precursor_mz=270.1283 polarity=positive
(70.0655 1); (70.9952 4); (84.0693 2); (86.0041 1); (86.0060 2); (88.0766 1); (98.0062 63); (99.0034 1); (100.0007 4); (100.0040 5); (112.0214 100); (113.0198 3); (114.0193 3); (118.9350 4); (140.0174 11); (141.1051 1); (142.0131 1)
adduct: [M+H]+
formula: C12H19N3O2S
smiles: n1ccsc1CCC(=O)N1CCN(CCO)CC1
instrument: Bruker timsTOF Pro 2
collision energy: 60 eV
ccs: 163.1
